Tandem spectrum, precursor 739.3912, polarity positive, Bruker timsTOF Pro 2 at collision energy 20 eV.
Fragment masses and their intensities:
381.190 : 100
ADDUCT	[2M+Na]+
FORMULA	C19H26N4O3
FRAGMENTS	381.190 C19H26N4NaO3+
RDBE	9
